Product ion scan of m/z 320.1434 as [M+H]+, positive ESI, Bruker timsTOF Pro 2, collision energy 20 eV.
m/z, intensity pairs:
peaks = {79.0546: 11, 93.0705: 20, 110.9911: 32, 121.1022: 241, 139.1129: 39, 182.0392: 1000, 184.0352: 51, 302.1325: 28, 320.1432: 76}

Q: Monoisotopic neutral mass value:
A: 319.1354
Q: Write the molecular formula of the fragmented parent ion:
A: C16H22N3O2S+
Q: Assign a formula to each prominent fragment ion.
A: 182.0392 C7H8N3OS+, 139.1129 C9H15O+, 121.1022 C9H13+
Q: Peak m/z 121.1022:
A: C9H13+
Q: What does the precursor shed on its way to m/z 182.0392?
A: C9H14O
Q: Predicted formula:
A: C16H21N3O2S
Q: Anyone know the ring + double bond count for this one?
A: 8
Q: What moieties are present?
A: amide, thiophene
Q: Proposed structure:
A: c1ccsc1-c1nc(CNC(=O)CCC2CCCCC2)no1
